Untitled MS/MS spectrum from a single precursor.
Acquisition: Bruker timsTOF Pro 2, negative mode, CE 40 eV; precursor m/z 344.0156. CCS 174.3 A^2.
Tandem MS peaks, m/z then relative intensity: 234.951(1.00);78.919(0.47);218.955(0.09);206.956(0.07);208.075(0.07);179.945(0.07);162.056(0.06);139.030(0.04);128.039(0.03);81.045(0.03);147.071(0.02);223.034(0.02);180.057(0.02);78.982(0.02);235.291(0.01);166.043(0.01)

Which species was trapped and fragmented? [M-H]-. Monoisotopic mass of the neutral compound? 345.0225. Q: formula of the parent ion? C14H11BrN5O-. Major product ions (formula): 218.955 C9H4BrN2-, 139.030 C9H3N2-, 78.919 Br-. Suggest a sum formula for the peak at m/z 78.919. Br-. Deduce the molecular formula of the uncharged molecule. C14H12BrN5O. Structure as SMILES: Cn1nccc1C(=O)Nc1cnn(-c2ccccc2Br)c1. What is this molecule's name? N-[1-(2-bromophenyl)-1H-pyrazol-4-yl]-1-methyl-1H-pyrazole-5-carboxamide.
